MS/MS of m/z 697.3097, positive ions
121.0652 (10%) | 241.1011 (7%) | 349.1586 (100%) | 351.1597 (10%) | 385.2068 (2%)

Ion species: [2M+H]+
Calc. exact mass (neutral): 348.1508
Empirical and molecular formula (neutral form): C18H24N2O3S
Formula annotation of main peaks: 121.0652 C8H9O+
Groups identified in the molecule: amide; lactam; methoxy; thioether; benzene ring
In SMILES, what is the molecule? COc1ccc(CN2CC(C(=O)NC3CCSCC3)CC2=O)cc1
Annotated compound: 1-[(4-methoxyphenyl)methyl]-5-oxo-N-(thian-4-yl)pyrrolidine-3-carboxamide
Instrument: Bruker timsTOF Pro 2
Energy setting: 20 eV
Collision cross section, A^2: 264.6
